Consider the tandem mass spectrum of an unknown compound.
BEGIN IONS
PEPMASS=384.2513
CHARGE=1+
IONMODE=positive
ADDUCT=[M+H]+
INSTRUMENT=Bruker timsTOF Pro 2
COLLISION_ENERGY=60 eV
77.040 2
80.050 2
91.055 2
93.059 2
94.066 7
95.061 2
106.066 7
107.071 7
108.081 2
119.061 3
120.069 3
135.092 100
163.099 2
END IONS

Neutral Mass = 383.2434
Precursor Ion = C20H30N7O+
Fragments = 135.092 C8H11N2+, 120.069 C7H8N2+, 106.066 C7H8N+
Formula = C20H29N7O
Rdbe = 10
Groups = amide; secondary amine; aniline nitrogen; pyrrolidine; pyrazole; pyrimidine
Smiles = CNC(=O)c1nc(C)c(C)c(N2CCC(NCc3c4c(nn3C)CCC4)C2)n1
